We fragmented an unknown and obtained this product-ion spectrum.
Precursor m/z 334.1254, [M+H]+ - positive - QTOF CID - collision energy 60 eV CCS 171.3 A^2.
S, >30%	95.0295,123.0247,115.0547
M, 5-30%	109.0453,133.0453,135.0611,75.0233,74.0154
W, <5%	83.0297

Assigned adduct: [M+H]+. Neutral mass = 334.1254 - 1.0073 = 333.1181 Da.
Formula: C18H17F2NO3, +1.4 ppm, RDBE 10 (one of 61 candidates at 10 ppm).
Identify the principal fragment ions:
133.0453 C9H6F+, loss of C9H12FNO3
115.0547 C9H7+, loss of C9H11F2NO3
109.0453 C7H6F+, loss of C11H12FNO3; fluorobenzyl
95.0295 C6H4F+, loss of C12H14FNO3
75.0233 C6H3+, loss of C12H15F2NO3
Fragments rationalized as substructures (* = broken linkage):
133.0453 *CC(*)Cc1ccc(F)cc1
109.0453 *Cc1ccc(F)cc1
Identification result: methyl 3-[(4-fluorophenyl)formamido]-2-[(4-fluorophenyl)methyl]propanoate (C18H17F2NO3) with SMILES c1cc(F)ccc1CC(CNC(=O)c1ccc(F)cc1)C(=O)OC.
